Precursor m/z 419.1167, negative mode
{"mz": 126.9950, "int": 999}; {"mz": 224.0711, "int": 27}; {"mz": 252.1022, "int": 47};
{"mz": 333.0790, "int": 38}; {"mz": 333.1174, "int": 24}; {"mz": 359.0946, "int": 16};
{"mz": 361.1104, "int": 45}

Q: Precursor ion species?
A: [M-H]-
Q: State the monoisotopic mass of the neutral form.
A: 420.1241
Q: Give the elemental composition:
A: C24H21ClN2O3
Q: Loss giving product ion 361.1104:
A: C2H2O2
Q: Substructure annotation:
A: amide, benzene ring, aryl chloride
Q: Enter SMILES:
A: O=C(COc1ccc(Cl)cc1)Nc1ccc2c(c1)N(C(=O)c1ccccc1)CCC2
Q: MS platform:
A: Orbitrap ID-X
Q: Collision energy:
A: NCE 60%
